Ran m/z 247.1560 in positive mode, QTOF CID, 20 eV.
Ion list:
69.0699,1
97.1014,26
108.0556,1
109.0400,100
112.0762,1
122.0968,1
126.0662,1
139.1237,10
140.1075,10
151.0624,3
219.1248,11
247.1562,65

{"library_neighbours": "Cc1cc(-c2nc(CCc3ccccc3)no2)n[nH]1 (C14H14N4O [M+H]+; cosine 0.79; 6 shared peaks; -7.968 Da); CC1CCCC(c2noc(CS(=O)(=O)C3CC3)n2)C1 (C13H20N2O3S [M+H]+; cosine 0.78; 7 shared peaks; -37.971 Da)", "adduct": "[M+H]+", "neutral_mass": "246.1481", "candidate_formulas": "C10H19FN4O2 (-2.0 ppm), C13H18N4O (+2.7 ppm), C12H23ClN2O (-4.7 ppm), C8H18F4N4 (+8.0 ppm); 7 CHNOPSFCl formulas within 10 ppm", "formula": "C13H18N4O", "smiles": "CCC1(c2noc(-c3cc(C)[nH]n3)n2)CCCC1", "name": "3-(1-ethylcyclopentyl)-5-(5-methyl-1H-pyrazol-3-yl)-1,2,4-oxadiazole"}
